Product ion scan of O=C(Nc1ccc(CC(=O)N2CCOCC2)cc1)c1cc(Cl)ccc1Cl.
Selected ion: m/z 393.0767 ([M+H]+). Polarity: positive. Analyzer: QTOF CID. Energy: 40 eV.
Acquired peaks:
m (5-30%)	107.0493,278.0139,70.0652
s (above 30% of base peak)	172.9563,88.0757
Ion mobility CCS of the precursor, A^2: 201.0
